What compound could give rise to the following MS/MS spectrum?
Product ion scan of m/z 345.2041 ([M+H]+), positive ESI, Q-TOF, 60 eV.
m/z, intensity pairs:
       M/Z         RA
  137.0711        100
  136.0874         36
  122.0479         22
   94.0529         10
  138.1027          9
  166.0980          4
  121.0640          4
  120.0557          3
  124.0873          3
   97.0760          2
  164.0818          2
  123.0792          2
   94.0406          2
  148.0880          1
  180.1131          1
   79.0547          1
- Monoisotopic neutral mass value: 344.1961
- MolecularFormula: C17H24N6O2
- Substructures: amide, aniline nitrogen, morpholine, pyrazole, pyrimidine
- Output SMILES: CC(C)c1cc(C(=O)N2CCOC(c3ccnc(N(C)C)n3)C2)n[nH]1
